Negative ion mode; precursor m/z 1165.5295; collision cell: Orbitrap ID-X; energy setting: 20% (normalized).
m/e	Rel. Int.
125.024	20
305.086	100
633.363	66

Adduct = [M+HCOO]-
Formula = C53H84O25
Np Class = Terpenoids; Triterpenoids
Groups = carboxylic acid; ester; alcohol; glycoside
Smiles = OC1C(O)C(CO)OC(OCC2OC(OC(=O)C34CCC(C)(C)CC3C3=CCC5C6(C)CCC(OC7OCC(O)C(O)C7O)C(C)(C(=O)O)C6CCC5(C)C3(C)CC4O)C(O)C(OC3OC(CO)C(O)C(O)C3O)C2O)C1O
Name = Saponarioside G
